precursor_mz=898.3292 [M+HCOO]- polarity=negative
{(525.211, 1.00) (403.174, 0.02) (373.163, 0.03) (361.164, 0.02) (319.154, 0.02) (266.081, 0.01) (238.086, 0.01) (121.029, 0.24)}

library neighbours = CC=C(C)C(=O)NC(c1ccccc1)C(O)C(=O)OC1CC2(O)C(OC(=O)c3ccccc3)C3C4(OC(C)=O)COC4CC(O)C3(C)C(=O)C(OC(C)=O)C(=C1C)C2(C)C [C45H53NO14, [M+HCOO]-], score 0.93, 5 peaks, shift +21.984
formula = C47H51NO14
class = Prenol lipids / Diterpenoids
groups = ester; amide; ketone; alcohol; benzene ring
smiles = CC(=O)OC1C(=O)C2(C)C(O)CC3OCC3(OC(C)=O)C2C(OC(=O)c2ccccc2)C2(O)CC(OC(=O)C(O)C(NC(=O)c3ccccc3)c3ccccc3)C(C)=C1C2(C)C
name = 7-Epitaxol
main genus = Taxus
instrument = Orbitrap ID-X
collision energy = NCE 15%
